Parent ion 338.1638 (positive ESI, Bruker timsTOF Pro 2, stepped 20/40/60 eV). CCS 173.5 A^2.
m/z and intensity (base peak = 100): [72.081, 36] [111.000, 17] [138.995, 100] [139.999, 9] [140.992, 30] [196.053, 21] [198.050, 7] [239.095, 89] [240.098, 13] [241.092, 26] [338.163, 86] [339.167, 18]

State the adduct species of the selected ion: [M+H]+
Which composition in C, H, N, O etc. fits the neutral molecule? C17H24ClN3O2
Which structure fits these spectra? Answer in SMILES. CC(C)C(N)C(=O)N1CCCN(C(=O)c2ccccc2Cl)CC1
What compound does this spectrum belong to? 2-amino-1-[4-(2-chlorobenzoyl)-1,4-diazepan-1-yl]-3-methylbutan-1-one
